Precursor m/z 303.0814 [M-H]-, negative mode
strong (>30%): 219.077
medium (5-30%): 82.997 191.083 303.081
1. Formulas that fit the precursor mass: C10H19F2O6P (-0.2 ppm), C15H16N2O3S (+1.7 ppm), C12H14F6O2 (-3.7 ppm), C16H17O4P (+7.3 ppm), C13H15F3N2OS (+9.7 ppm); 59 CHNOPSFCl formulas within 10 ppm
2. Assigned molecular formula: C15H16N2O3S
3. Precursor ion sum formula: C15H15N2O3S-
4. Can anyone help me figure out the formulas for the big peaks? 219.077 C11H11N2O3-; 191.083 C10H11N2O2-; 82.997 C4H3S-
5. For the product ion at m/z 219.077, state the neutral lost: C4H4S
6. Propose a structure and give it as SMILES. C(NC(=O)CNC(=O)c1cccs1)c1cccc(OC)c1
7. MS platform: Bruker timsTOF Pro 2
8. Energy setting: 20/40/60 eV combined
9. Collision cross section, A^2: 168.9
